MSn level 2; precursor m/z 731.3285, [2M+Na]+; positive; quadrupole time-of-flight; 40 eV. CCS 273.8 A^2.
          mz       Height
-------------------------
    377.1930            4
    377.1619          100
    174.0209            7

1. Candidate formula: C19H22N4O3
2. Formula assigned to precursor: C38H44N8NaO6+
3. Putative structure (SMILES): CCN1CCN(c2ccccc2NC(=O)c2ccc(C(=O)O)nc2)CC1
